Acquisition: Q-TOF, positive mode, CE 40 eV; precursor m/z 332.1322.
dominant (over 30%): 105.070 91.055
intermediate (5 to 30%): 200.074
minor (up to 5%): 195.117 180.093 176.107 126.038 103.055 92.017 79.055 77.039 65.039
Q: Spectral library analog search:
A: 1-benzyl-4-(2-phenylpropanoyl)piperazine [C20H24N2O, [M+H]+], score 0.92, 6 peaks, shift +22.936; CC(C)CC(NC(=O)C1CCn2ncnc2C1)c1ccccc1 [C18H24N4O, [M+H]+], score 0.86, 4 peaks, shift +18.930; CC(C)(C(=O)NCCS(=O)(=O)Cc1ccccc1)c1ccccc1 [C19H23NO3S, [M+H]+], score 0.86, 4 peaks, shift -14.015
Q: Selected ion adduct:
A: [M+H]+
Q: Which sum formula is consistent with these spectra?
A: C18H21NO3S
Q: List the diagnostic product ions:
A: 91.055 = benzyl/tropylium; 77.039 = phenyl
Q: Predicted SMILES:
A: Cc1ccccc1CC(=O)NCCS(=O)(=O)Cc1ccccc1
